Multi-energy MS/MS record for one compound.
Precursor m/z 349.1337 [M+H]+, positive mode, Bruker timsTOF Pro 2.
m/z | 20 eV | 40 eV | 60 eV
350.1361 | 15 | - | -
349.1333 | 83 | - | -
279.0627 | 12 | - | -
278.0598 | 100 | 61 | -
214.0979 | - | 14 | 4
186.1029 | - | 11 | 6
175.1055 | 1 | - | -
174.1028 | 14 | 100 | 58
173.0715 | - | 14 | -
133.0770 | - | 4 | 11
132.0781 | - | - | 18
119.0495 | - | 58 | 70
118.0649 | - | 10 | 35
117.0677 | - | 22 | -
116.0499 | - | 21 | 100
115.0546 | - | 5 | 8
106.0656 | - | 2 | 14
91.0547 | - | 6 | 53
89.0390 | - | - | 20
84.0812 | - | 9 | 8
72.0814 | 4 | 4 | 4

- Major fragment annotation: 278.0598 C12H12N3O3S+; 174.1028 C10H12N3+; 91.0547 C7H7+; 89.0390 C7H5+
- what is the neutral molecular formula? C16H20N4O3S
- Please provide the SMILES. C1(N(C)C(=O)CS(=O)(=O)c2nnc(-c3ccccc3C)n2C)CC1
